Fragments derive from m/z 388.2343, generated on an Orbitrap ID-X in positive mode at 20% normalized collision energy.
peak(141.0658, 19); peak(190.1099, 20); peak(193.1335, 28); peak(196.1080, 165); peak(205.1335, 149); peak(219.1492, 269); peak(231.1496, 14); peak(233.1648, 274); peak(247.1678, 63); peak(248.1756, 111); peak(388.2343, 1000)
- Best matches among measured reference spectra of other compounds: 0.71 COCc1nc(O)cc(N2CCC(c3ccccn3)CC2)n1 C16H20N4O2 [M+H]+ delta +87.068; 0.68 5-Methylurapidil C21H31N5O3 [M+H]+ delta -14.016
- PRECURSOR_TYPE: [M+H]+
- Enter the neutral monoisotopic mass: 387.2270
- Candidate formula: C20H29N5O3
- Fragment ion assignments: 248.1756 C14H22N3O+; 233.1648 C14H21N2O+; 219.1492 C13H19N2O+; 205.1335 C12H17N2O+; 196.1080 C9H14N3O2+
- In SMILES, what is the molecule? COc1ccccc1N1CCN(CCCNc2cc(=O)n(C)c(=O)n2C)CC1
- Proper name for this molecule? urapidil
